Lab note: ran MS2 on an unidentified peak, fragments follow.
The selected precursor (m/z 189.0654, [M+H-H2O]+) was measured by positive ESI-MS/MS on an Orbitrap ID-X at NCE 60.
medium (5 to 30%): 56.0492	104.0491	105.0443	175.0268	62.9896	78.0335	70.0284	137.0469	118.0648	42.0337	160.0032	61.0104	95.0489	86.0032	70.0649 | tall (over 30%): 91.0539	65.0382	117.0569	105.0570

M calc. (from [M+H-H2O]+): 189.0654 + 17.0033 = 206.0687 Da
The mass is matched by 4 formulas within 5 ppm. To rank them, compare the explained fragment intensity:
C10H10N2O3 -2.2 ppm, 88%
C5H11ClN6O +1.9 ppm, 27%
C5H10F4N2O2 +4.1 ppm, 10%
The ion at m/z 117.0569 discriminates the candidates: C10H10N2O3 gives C8H7N+, while C5H11ClN6O offers no subformula.
The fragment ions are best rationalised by C10H10N2O3 (delta -2.2 ppm, RDBE 7).
What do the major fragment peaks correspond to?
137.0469 C7H7NO2+, loss of C3H2N
118.0648 C8H8N+, loss of C2HNO2
117.0569 C8H7N+, loss of C2H2NO2
105.0570 C7H7N+, loss of C3H2NO2
105.0443 C6H5N2+, loss of C4H4O2
104.0491 C7H6N+, loss of C3H3NO2
70.0284 C3H4NO+, loss of C7H5NO
56.0492 C3H6N+, loss of C7H3NO2
42.0337 C2H4N+, loss of C8H5NO2
Structural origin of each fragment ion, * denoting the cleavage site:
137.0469 *N(*)c1cccc(C(=O)O)c1
70.0284 *CCNC(*)=O
The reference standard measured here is 3-(2-oxoimidazolidin-1-yl)benzoic acid, C10H10N2O3, O=C(O)c1cccc(N2CCNC2=O)c1.
